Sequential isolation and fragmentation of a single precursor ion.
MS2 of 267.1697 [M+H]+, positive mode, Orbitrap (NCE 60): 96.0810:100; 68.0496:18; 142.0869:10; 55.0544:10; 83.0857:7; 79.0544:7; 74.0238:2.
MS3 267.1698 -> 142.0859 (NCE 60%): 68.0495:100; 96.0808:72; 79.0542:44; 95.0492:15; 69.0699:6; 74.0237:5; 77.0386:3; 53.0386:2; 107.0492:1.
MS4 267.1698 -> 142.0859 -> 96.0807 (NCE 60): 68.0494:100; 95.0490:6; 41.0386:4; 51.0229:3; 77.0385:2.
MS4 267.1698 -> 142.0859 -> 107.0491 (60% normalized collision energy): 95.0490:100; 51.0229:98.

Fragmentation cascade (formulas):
C14H23N2O3+ -(C7H11NO)-> C7H12NO2+ -(CH2O2)-> C6H10N+
C14H23N2O3+ -(C7H11NO)-> C7H12NO2+ -(H5NO)-> C7H7O+
1. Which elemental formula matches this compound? C14H22N2O3
2. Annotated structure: N1(C(=O)NC2CCCCC2)C2CCC(C2)C1C(=O)O
